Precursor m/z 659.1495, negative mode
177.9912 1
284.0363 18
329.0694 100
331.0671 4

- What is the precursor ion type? [2M-H]-
- Formula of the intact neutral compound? C17H15ClN2O3
- Can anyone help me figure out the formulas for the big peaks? 329.0694 C17H14ClN2O3-
- Instrument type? Bruker timsTOF Pro 2
- Which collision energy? 20/40/60 eV combined
- Collision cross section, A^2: 232.4
